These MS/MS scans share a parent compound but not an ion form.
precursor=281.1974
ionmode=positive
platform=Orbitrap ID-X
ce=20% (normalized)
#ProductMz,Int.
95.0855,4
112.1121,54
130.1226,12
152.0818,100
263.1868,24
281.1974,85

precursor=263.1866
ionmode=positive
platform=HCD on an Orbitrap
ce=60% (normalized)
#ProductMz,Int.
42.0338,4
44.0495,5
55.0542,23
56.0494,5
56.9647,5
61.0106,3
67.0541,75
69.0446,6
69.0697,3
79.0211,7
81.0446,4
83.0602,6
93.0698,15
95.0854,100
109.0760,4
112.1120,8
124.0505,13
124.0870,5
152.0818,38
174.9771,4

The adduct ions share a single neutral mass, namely 280.1901 from 281.1974 as [M+H]+; 280.1899 from 263.1866 as [M+H-H2O]+.
{"formula": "C14H24N4O2", "fragments": "from the [M+H]+ precursor, 263.1868 C14H23N4O+, 152.0818 C7H10N3O+, 130.1226 C7H16NO+, 112.1121 C7H14N+, 95.0855 C7H11+", "smiles": "CCc1nn(C)cc1NC(=O)NCC1(O)CCCCC1"}
